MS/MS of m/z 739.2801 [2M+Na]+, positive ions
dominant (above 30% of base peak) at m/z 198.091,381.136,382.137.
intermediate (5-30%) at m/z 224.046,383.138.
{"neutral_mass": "358.1463", "formula": "C18H22N4O2S", "rdbe": "10", "smiles": "CCCCc1nnc(NC(=O)N2CCC3(C2)OCc2ccccc23)s1", "instrument": "Bruker timsTOF Pro 2", "collision_energy": "60 eV", "ccs": "285.9"}
